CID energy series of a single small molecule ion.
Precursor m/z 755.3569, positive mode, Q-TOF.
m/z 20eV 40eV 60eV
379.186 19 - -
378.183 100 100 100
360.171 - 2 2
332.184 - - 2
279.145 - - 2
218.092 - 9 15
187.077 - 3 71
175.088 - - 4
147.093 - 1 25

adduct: [2M+H]+
formula: C22H23N3O3
smiles: c1cc(C)c2c(C)c(C(=O)NC3CCCN(c4cccnc4)C3=O)oc2c1C
